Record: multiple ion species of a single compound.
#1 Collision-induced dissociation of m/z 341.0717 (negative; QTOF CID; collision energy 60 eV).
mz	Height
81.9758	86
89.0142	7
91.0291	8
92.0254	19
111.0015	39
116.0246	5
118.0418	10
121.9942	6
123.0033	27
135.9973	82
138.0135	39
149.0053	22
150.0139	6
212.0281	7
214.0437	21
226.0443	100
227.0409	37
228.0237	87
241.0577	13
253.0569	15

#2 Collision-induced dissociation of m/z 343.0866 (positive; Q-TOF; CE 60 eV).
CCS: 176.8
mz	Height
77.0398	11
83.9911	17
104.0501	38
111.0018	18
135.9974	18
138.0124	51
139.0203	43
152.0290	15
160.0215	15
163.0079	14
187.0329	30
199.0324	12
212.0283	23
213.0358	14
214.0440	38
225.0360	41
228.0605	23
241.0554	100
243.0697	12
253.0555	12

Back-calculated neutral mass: 342.0790 from 341.0717 as [M-H]-; 342.0793 from 343.0866 as [M+H]+.
Give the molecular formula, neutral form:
C16H14N4O3S
Exercise: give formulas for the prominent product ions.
from the [M-H]- precursor, 227.0409 C11H7N4S-; 226.0443 C12H8N3S-; 214.0437 C11H8N3S-; 138.0135 C5H4N3S-; 135.9973 C5H2N3S-
What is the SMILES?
O=C(O)C1CN(c2ncnc3c(-c4ccccc4)nsc23)CCO1
